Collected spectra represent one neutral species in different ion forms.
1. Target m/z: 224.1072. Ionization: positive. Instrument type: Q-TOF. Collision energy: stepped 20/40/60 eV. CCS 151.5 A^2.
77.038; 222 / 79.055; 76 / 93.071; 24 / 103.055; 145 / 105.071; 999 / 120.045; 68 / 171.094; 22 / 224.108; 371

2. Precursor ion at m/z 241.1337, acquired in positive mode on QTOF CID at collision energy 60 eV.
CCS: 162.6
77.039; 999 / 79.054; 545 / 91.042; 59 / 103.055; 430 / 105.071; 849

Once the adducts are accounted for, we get 240.1265 from 224.1072 as [M+H-NH3]+, 240.1264 from 241.1337 as [M+H]+.
Which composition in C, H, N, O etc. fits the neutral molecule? C15H16N2O. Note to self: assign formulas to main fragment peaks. from the [M+H]+ precursor, 105.071 C8H9+; 103.055 C8H7+; 91.042 C6H5N+; 79.054 C6H7+; 77.039 C6H5+. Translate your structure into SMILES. c1(CNc2ccc(C(N)=O)cc2)ccccc1C.
